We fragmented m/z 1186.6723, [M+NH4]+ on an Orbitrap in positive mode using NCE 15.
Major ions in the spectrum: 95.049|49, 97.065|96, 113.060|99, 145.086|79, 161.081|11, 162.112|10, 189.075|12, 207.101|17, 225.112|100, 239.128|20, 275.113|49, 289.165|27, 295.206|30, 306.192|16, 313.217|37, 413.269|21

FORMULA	C60H96O22
SMILES	CC=C(C)C(=O)OC1CC2C(CC=C3CC(OC4CC(OC)C(OC5CC(OC)C(OC6CC(OC)C(OC7CC(OC)C(OC8OC(CO)C(O)C(O)C8O)C(C)O7)C(C)O6)C(C)O5)C(C)O4)CCC32C)C2(O)CCC(C(C)=O)C12C
NAME	Hoodigoside I
REPORTED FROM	Hoodia gordonii
